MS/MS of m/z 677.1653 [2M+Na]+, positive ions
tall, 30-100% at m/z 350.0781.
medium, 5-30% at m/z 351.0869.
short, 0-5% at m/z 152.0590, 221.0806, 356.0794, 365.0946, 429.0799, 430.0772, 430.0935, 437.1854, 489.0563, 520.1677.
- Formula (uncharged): C16H13F4NO2
- formula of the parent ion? C32H26F8N2NaO4+
- Instrument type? Bruker timsTOF Pro 2
- CE: 20 eV
- Collision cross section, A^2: 239.5
